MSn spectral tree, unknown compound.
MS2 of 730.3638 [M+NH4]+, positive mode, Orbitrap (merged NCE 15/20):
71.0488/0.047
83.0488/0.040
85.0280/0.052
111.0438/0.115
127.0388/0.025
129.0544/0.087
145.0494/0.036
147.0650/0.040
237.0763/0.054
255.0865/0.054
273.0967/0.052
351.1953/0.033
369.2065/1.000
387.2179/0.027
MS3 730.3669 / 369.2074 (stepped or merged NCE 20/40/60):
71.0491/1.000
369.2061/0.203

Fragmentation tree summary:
C35H56NO15+, minus C12H27NO11 gives C23H29O4+
1. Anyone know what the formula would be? C35H52O15
2. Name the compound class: Steroids and steroid derivatives / Steroid lactones
3. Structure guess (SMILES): CC1OC(OC2CCC3(C=O)C(CCC4C3CCC3(C)C(C5=CC(=O)OC5)C(O)CC43O)C2)C(O)C(O)C1OC1OC(CO)C(O)C(O)C1O
